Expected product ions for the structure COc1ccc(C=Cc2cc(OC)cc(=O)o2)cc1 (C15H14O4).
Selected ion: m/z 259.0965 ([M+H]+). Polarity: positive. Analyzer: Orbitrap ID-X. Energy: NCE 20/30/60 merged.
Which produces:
abundant, >30%:
133.065 / 161.060 / 231.102 / 259.097
less abundant, 5-30%:
128.062 / 171.081 / 199.076
